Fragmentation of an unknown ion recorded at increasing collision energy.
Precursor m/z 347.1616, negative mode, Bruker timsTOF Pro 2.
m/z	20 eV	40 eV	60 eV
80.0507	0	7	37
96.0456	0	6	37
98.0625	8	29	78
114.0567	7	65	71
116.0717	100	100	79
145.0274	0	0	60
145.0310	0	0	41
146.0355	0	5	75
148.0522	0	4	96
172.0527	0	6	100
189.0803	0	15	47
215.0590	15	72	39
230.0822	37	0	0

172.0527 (C11H8O2-) becomes the base peak at high energy, while 116.0717 (C5H10NO2-) holds that role at low energy.
adduct: [M-H]-
fragments: 230.0822 C13H12NO3-, 189.0803 C11H11NO2-, 172.0527 C11H8O2-, 148.0522 C9H8O2-, 146.0355 C9H6O2-, 145.0310 C9H5O2-, 116.0717 C5H10NO2-, 114.0567 C5H8NO2-
formula: C18H24N2O5
smiles: c1(OC)ccc2oc(C(C)NC(=O)N3CC(O)CC3CO)c(C)c2c1
